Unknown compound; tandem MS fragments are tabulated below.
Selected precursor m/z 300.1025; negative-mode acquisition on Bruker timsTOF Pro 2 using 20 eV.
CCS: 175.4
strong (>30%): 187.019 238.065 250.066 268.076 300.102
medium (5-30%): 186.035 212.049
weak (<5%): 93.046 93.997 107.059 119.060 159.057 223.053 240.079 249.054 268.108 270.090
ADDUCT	[M-H]-
FORMULA	C12H19N3O4S
SMILES	CNS(=O)(=O)c1ccc(N2CC(OC)CC2CO)nc1
NAME	6-[(2S,4R)-2-(hydroxymethyl)-4-methoxypyrrolidin-1-yl]-N-methylpyridine-3-sulfonamide
